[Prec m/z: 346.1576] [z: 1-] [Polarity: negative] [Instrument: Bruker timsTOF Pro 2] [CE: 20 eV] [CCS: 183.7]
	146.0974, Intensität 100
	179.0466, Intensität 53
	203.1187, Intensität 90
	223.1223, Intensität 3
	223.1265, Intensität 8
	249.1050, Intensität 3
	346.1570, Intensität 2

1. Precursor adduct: [M-H]-
2. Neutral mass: 347.1645
3. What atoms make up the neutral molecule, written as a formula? C18H22FN3O3
4. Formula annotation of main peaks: 249.1050 C13H14FN2O2-; 223.1265 C12H16FN2O-; 203.1187 C12H15N2O-; 179.0466 C8H7N2O3-; 146.0974 C10H12N-
5. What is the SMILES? CC(C)(CNC(=O)CNC(=O)NCc1ccco1)c1ccccc1F
